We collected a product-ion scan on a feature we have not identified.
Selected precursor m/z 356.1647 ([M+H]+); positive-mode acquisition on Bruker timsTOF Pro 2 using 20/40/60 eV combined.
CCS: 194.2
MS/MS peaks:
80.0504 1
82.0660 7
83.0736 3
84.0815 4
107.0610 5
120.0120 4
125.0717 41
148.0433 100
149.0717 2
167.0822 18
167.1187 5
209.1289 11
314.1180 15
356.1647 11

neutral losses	C3H6 (propene) to 314.1180
formula	C16H25N3O4S
smiles	c1(NC(=O)CC2CS(=O)(=O)CCN2C)cc(C)cnc1OC(C)C
name	2-(4-methyl-1,1-dioxo-1lambda6-thiomorpholin-3-yl)-N-[5-methyl-2-(propan-2-yloxy)pyridin-3-yl]acetamide
